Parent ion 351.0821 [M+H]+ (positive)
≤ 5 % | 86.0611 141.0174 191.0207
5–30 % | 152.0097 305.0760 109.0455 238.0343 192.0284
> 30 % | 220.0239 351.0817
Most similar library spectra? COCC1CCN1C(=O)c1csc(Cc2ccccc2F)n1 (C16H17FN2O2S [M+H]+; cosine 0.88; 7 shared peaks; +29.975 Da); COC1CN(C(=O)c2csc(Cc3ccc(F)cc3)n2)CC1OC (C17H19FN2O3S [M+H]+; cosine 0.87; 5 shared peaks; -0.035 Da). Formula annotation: C16H15FN2O4S. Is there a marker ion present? 109.0455 = fluorobenzyl. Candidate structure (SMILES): O=C(O)C1CN(C(=O)c2csc(Cc3ccccc3F)n2)CCO1. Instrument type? Bruker timsTOF Pro 2. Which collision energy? 20/40/60 eV combined. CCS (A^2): 173.9.
